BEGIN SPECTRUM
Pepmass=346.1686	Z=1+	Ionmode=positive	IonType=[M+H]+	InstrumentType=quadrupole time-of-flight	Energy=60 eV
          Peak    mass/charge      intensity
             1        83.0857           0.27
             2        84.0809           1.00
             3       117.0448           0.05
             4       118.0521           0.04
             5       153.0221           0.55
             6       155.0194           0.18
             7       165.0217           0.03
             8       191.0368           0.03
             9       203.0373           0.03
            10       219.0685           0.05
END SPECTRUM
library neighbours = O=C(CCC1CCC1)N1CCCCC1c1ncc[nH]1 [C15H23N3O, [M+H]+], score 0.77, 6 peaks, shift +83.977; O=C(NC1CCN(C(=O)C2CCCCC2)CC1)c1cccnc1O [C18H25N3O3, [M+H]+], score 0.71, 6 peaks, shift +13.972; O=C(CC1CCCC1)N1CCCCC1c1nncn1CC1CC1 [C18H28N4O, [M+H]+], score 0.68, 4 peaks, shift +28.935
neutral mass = 345.1608
candidate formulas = C11H26Cl2FN7 (+0.7 ppm), C19H24ClN3O (+1.5 ppm), C18H24N3O2P (+2.1 ppm), C12H27NO10 (-6.3 ppm), C12H23N7O3S (+8.7 ppm); 47 CHNOPSFCl formulas within 10 ppm
formula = C19H24ClN3O
fragments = 219.0685 C12H12ClN2+, 153.0221 C7H6ClN2+, 117.0448 C7H5N2+, 84.0809 C5H10N+, 83.0857 C6H11+
diagnostic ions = 84.0809 = tetrahydropyridinium (piperidine type)
smiles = C1(c2nc3cc(Cl)ccc3[nH]2)CCCCN1C(=O)C1CCCCC1
